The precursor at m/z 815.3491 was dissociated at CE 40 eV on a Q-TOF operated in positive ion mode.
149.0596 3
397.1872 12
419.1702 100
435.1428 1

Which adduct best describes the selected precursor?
[2M+Na]+
Monoisotopic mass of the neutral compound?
396.1798
From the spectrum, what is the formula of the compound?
C21H24N4O4
Precursor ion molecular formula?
C42H48N8NaO8+
Exercise: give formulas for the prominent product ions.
149.0596 C9H9O2+
Propose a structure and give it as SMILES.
N1(C(=O)c2ccccc2OCC)CCCC1c1nc(-c2coc(CCC)n2)no1
